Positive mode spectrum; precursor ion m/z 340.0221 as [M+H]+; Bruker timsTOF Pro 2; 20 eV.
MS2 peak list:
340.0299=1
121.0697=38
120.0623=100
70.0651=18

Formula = C12H12ClF2NO4S
Smiles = O=C(O)c1cc(Cl)cc(S(=O)(=O)N(CC(F)F)C2CC2)c1
Name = 3-chloro-5-[cyclopropyl(2,2-difluoroethyl)sulfamoyl]benzoic acid
